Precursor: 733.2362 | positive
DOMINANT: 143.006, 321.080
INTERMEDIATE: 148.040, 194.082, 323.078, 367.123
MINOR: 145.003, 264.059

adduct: [2M+H]+
formula: C18H20ClFN2O3
smiles: CCOC(=O)c1[nH]c(C)c(C(=O)N(C)Cc2c(F)cccc2Cl)c1C
instrument: Bruker timsTOF Pro 2
collision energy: 60 eV
ccs: 260.5
